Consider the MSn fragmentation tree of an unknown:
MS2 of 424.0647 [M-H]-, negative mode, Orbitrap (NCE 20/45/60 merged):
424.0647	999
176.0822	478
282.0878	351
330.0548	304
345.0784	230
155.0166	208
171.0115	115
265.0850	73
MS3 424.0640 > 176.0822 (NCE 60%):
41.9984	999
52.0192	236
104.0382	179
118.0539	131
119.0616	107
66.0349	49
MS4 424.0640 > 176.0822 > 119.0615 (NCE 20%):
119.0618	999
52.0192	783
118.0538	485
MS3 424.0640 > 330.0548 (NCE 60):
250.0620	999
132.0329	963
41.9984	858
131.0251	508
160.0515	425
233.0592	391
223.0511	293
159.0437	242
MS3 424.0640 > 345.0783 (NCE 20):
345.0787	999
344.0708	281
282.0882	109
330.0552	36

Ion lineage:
C17H18N3O6S2- -(C8H8O5S2)-> C9H10N3O- -(C2H3NO)-> C7H7N2-
C17H18N3O6S2- -(C2H6O2S)-> C15H12N3O4S-
C17H18N3O6S2- -(CH3O2S)-> C16H15N3O4S-
Formula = C17H19N3O6S2
Smiles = COc1ccc(S(C)(=O)=O)cc1S(=O)(=O)Nc1ccc2c(c1)CN(C)C(=O)N2
